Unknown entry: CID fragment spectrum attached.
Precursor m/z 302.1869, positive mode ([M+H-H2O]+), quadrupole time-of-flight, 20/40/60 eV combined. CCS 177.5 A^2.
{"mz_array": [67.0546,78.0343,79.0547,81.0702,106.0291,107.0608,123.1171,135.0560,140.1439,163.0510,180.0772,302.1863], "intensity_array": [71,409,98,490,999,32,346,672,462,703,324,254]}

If [M+H-H2O]+ is correct, the neutral compound is 302.1869 + 17.0033 = 319.1902 Da.
Searched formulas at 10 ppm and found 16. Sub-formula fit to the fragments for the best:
C17H25N3O3 +1.9 ppm, 100%
C12H26ClN7O +4.5 ppm, 85%
C11H26N7O2P +5.1 ppm, 78%
C10H22FN9O2 +6.7 ppm, 78%
Fragment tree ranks C17H25N3O3 first (+1.9 ppm, RDBE 7).
Product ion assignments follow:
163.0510 C8H7N2O2+, loss of C9H17N
140.1439 C9H18N+, loss of C8H6N2O2
135.0560 C7H7N2O+, loss of C10H17NO
123.1171 C9H15+, loss of C8H9N3O2
106.0291 C6H4NO+, loss of C11H20N2O
81.0702 C6H9+, loss of C11H15N3O2
78.0343 C5H4N+, loss of C12H20N2O2
On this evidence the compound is N-(2-cyclohexyl-2-hydroxypropyl)-2-[(pyridin-3-yl)formamido]acetamide (C17H25N3O3), SMILES c1(C(=O)NCC(=O)NCC(C)(O)C2CCCCC2)cccnc1.
